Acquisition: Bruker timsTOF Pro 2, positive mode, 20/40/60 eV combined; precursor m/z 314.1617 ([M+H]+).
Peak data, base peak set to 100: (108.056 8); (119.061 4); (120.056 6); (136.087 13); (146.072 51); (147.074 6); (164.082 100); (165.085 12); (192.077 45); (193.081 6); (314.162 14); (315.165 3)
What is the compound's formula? C16H19N5O2
SMILES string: Cc1ccc(CNC(=O)C2CC(O)CN2c2ccncn2)nc1
Identity: 4-hydroxy-N-[(5-methylpyridin-2-yl)methyl]-1-(pyrimidin-4-yl)pyrrolidine-2-carboxamide
